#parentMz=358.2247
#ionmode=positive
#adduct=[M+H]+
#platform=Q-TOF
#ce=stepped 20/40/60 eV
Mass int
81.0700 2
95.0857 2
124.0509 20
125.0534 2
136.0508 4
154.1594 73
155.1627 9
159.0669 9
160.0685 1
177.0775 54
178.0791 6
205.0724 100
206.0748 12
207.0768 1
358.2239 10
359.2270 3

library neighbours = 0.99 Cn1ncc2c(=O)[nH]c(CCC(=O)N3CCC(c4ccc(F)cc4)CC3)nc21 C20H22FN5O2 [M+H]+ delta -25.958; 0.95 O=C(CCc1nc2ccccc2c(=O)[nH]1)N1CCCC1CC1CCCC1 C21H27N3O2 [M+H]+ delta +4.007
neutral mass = 357.2165
formula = C19H27N5O2
rdbe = 9
name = 6-[3-(3-cyclohexylpyrrolidin-1-yl)-3-oxopropyl]-1-methyl-1H,4H,5H-pyrazolo[3,4-d]pyrimidin-4-one
smiles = Cn1ncc2c(=O)[nH]c(CCC(=O)N3CCC(C4CCCCC4)C3)nc21
